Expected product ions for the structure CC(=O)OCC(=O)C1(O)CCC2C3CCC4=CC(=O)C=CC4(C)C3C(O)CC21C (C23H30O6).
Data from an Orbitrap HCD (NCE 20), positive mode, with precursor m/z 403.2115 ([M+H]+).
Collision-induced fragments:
147.080|999
171.080|277
173.096|280
223.112|286
237.127|278
239.143|230
265.158|278
279.174|291
289.159|495
307.169|572
325.180|231
385.201|251
